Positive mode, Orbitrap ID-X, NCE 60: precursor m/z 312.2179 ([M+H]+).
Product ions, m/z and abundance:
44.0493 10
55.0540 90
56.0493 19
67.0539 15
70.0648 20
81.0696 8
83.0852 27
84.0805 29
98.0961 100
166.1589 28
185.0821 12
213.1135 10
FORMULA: C18H25N5
SMILES: c1cc2c(NC3CCN(CC4CCCC4)CC3)ncnc2cn1
